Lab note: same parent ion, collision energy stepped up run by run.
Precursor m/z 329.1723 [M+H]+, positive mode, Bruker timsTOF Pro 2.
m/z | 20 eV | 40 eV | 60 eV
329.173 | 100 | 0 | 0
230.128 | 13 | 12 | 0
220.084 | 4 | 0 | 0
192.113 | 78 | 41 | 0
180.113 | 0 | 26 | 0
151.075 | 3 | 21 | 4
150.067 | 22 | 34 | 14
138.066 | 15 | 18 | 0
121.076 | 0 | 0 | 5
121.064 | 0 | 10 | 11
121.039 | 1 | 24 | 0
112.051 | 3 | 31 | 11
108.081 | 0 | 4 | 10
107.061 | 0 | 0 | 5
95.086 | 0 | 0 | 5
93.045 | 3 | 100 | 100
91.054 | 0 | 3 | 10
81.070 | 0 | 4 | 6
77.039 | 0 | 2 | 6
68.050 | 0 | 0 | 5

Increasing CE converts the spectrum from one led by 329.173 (C16H21N6O2+) to one led by 93.045 (C5H5N2+).
Question: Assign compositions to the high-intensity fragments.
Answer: 230.128 C13H16N3O+; 192.113 C10H14N3O+; 180.113 C9H14N3O+; 150.067 C7H8N3O+; 138.066 C6H8N3O+; 121.064 C8H9O+; 121.039 C6H5N2O+; 112.051 C4H6N3O+
Question: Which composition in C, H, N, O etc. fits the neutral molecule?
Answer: C16H20N6O2
Question: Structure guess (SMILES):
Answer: Cc1ccnc(C(=O)N2CCC(C3CC3)C2c2n[nH]c(=O)n2C)n1
